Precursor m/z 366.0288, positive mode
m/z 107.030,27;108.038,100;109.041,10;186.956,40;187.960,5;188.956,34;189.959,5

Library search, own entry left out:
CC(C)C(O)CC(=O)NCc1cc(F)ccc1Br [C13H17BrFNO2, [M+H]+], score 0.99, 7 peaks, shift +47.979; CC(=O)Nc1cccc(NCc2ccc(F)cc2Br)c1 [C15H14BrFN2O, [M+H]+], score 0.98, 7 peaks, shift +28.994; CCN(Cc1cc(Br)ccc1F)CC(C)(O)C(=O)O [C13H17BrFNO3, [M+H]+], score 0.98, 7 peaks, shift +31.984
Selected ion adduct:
[M+NH4]+
Candidate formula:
C12H14BrFN2O2S
Give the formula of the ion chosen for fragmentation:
C12H18BrFN3O2S+
Major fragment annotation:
186.956 C7H5BrF+; 108.038 C7H5F+; 107.030 C7H4F+
Resolved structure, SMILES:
c1c(C)c(S(=O)(=O)N(C)C(C)CC#N)cc(Br)c1F
Instrument:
Bruker timsTOF Pro 2
CE:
60 eV
Collision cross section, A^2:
174.0
